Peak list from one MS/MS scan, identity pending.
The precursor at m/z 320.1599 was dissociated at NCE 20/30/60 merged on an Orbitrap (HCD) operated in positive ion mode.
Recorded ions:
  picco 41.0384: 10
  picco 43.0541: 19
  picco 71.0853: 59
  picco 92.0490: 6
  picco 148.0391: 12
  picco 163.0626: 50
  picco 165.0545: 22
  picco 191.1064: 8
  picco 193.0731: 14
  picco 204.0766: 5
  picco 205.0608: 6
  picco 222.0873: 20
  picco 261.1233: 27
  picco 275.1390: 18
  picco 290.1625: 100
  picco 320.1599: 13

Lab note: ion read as [M+H]+, so M = 320.1599 - 1.0073 = 319.1526 Da.
Formula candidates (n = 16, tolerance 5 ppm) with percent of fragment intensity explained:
C14H23F2N3OS -1.1 ppm, 80%
C16H21N3O4 -1.8 ppm, 100%
C9H21N9O2S -4.0 ppm, 85%
Top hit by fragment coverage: C16H21N3O4 [-1.8 ppm, RDBE 8]
Candidate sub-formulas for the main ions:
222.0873 C10H12N3O3+, loss of C6H10O
205.0608 C10H9N2O3+, loss of C6H13NO
204.0766 C10H10N3O2+, loss of C6H12O2
71.0853 C5H11+, loss of C11H11N3O4
43.0541 C3H7+, loss of C13H15N3O4
41.0384 C3H5+, loss of C13H17N3O4
Identified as O(C)c1cc(-c2nonc2NC(=O)C(CC)CC)ccc1OC (molecular formula C16H21N3O4).
